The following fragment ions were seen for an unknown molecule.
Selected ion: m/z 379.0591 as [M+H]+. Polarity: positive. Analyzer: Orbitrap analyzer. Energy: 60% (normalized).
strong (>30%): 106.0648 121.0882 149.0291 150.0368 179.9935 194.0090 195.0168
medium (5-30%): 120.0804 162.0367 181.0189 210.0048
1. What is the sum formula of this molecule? C17H18N2O2S3
2. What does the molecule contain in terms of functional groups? aniline nitrogen, sulfonamide, benzene ring, thiophene, thiazole
3. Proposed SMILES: CCc1ccccc1NS(=O)(=O)c1cc(-c2nc(C)cs2)sc1C
4. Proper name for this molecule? N-(2-ethylphenyl)-2-methyl-5-(4-methyl-1,3-thiazol-2-yl)thiophene-3-sulfonamide
